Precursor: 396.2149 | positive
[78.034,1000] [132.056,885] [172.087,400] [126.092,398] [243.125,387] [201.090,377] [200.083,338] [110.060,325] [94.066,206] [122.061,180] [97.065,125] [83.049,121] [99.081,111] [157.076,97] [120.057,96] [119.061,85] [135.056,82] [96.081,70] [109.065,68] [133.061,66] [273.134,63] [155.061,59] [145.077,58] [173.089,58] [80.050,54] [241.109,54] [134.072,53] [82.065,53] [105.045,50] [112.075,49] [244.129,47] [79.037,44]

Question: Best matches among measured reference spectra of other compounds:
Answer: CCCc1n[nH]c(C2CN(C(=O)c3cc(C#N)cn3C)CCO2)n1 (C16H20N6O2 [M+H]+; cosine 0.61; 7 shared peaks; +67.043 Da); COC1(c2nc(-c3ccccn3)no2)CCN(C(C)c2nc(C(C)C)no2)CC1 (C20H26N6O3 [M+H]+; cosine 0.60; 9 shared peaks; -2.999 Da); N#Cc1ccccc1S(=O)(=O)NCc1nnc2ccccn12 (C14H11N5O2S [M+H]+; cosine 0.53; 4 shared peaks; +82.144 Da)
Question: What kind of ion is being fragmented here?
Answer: [M+H]+
Question: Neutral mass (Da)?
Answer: 395.2070
Question: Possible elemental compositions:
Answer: C17H34FN3O2S2 (-0.1 ppm), C17H26FN7O3 (-1.2 ppm), C20H25N7O2 (+1.6 ppm), C19H32F3NO2S (-7.5 ppm), C20H30FN3O2S (+8.5 ppm); 59 CHNOPSFCl formulas within 10 ppm
Question: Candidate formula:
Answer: C20H25N7O2
Question: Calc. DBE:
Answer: 12
Question: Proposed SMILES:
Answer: c1(CN2CCC(OC)(c3nc(-c4ccccn4)no3)CC2)nnc(C)n1C1CC1
Question: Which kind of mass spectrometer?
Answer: Bruker timsTOF Pro 2
Question: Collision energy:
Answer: 60 eV
Question: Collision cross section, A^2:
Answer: 191.0
